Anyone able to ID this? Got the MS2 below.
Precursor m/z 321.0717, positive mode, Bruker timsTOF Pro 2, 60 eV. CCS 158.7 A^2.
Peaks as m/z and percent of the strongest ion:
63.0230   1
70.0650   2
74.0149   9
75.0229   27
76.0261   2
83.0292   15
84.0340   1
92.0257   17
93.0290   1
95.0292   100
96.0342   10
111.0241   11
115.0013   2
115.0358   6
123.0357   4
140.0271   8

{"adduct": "[M+H]+", "formula": "C12H14F2N2O4S", "smiles": "c1ccc(OC(F)F)c(S(=O)(=O)N2CCCC2C(N)=O)c1"}
